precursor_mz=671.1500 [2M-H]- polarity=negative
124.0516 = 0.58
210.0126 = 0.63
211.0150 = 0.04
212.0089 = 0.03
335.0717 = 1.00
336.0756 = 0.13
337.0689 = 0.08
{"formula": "C15H14ClFN4O2", "precursor_ion": "C30H27Cl2F2N8O4-", "fragments": "335.0717 C15H13ClFN4O2-; 210.0126 C10H6ClFNO-; 124.0516 C5H6N3O-", "groups": "amide; lactam; benzene ring; pyrazole; aryl fluoride; aryl chloride", "smiles": "c1cc(CC(=O)NC2CC(=O)N(c3ccc(Cl)c(F)c3)C2)[nH]n1", "instrument": "Bruker timsTOF Pro 2", "collision_energy": "20/40/60 eV combined", "ccs": "238.6"}
